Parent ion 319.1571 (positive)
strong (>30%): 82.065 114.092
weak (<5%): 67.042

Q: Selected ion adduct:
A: [M+H]+
Q: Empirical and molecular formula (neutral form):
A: C16H19FN4O2
Q: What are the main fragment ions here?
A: 114.092 C6H12NO+; 82.065 C5H8N+; 67.042 C4H5N+
Q: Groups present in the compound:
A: amide; methoxy; tertiary amine; benzene ring; pyrrolidine; pyrazole; aryl fluoride
Q: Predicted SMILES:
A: O(C)C1CC(C(=O)Nc2cnn(-c3ccccc3F)c2)N(C)C1
Q: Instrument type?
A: Bruker timsTOF Pro 2
Q: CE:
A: 40 eV
Q: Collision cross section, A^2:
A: 175.6
